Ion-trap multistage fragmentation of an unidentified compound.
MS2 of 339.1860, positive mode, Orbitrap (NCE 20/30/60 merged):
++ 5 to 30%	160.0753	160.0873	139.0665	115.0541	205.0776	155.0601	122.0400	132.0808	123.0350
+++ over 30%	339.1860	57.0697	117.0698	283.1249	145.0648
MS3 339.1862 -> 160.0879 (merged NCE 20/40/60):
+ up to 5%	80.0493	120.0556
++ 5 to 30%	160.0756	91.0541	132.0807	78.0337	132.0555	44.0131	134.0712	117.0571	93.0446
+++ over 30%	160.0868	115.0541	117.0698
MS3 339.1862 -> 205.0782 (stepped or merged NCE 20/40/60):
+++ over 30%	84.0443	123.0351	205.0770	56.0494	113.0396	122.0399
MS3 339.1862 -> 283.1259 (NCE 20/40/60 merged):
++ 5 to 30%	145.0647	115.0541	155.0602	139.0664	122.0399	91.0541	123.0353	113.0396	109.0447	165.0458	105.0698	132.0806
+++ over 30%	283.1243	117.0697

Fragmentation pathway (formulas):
C21H24FN2O+ -(C10H14)-> C11H10FN2O+
C21H24FN2O+ -(C4H8)-> C17H16FN2O+
Ion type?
[M+H]+
Formula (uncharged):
C21H23FN2O
Connectivity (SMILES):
O=C(NN=Cc1cccc(F)c1)C1CC1c1ccc(C(C)(C)C)cc1
